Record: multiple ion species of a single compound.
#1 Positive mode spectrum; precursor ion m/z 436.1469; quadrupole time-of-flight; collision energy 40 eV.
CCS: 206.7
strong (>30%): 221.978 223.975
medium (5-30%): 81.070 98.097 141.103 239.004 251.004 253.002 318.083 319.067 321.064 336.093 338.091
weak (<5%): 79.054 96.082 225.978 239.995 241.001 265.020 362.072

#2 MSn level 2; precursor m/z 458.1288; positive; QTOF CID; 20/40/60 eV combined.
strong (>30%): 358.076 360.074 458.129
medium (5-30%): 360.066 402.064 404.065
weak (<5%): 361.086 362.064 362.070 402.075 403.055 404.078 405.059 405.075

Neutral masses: 435.1396 from 436.1469 as [M+H]+; 435.1396 from 458.1288 as [M+Na]+.
Elemental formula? C21H26ClN3O3S. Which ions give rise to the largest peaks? from the [M+H]+ precursor, 336.093 C16H19ClN3OS+; 319.067 C16H16ClN2OS+; 251.004 C11H8ClN2OS+; 221.978 C10H5ClNOS+; 81.070 C6H9+. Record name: tert-butyl N-({1-[2-(4-chlorophenyl)-1,3-thiazole-4-carbonyl]-5-methylpyrrolidin-3-yl}methyl)carbamate. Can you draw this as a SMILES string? CC1CC(CNC(=O)OC(C)(C)C)CN1C(=O)c1csc(-c2ccc(Cl)cc2)n1.
